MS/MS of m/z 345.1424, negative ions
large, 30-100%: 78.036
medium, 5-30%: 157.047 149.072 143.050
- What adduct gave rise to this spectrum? [M-H]-
- Based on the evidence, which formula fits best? C19H20F2N2O2
- Which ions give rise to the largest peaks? 157.047 C8H7F2O-; 149.072 C8H9N2O-; 143.050 C10H7O-
- Structure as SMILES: C(=O)(NC1CCCc2cc(OC(F)F)ccc21)c1ccncc1CC
- Instrument: Bruker timsTOF Pro 2
- Energy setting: 60 eV
- Collision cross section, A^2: 183.7
